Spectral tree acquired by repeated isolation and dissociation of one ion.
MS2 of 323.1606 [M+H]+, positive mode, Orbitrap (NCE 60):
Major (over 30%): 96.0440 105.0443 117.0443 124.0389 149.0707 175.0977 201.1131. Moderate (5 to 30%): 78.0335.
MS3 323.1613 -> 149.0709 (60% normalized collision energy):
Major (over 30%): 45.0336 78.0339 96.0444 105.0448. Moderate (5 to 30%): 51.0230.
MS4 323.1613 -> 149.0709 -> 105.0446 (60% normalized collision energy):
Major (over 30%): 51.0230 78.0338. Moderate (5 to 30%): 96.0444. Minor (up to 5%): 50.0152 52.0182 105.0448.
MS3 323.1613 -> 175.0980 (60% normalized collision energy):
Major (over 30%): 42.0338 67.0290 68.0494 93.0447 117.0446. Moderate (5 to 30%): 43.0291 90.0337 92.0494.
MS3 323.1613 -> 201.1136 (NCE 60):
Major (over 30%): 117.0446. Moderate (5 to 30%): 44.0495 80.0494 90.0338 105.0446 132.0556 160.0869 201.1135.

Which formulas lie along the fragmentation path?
C17H19N6O+ -(C9H10N4)-> C8H9N2O+ -(C2H4O)-> C6H5N2+
C17H19N6O+ -(C8H8N2O)-> C9H11N4+
C17H19N6O+ -(C6H6N2O)-> C11H13N4+
formula	C17H18N6O
smiles	Cc1nc(NCCNC(=O)c2ccccn2)cc(-n2cccc2)n1
